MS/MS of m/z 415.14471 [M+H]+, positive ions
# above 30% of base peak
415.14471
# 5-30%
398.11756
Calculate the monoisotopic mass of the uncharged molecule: 414.1378
Possible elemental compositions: C17H20F6N2O3 (-0.9 ppm), C16H25ClF2N2O6 (+1.2 ppm), C12H26N6O6S2 (+4.6 ppm); 91 CHNOPSFCl formulas within 5 ppm
Formula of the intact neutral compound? C17H20F6N2O3
Main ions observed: 398.11756 C17H18F6NO3+
Enter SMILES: O=C(NCC1CCCCN1)c1cc(OCC(F)(F)F)ccc1OCC(F)(F)F
Annotated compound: flecainide
Instrument: Orbitrap ID-X
Energy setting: 20% (normalized)
